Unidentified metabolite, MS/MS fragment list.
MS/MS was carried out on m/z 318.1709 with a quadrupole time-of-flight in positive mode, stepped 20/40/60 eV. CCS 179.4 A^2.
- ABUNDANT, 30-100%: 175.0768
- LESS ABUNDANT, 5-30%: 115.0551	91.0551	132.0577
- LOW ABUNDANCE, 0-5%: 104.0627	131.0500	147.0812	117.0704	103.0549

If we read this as [M+H]+, the neutral should be 318.1709 - 1.0073 = 317.1636 Da.
Accurate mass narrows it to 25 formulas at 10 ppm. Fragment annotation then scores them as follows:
C9H25FN5O4P +2.5 ppm, 85%
C18H23NO4 +2.9 ppm, 100%
C8H21F2N7O4 +4.1 ppm, 81%
Note: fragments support C18H23NO4 best. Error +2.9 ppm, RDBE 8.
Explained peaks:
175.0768 C11H11O2+, loss of C7H13NO2
132.0577 C9H8O+, loss of C9H16NO3
131.0500 C9H7O+, loss of C9H17NO3
115.0551 C9H7+, loss of C9H17NO4
104.0627 C8H8+, loss of C10H16NO4
91.0551 C7H7+, loss of C11H17NO4; benzyl/tropylium
Confirmed: CCOC(=O)C1CCCN1C(=O)c1ccc(OC)c(C2CC2)c1 (C18H23NO4).
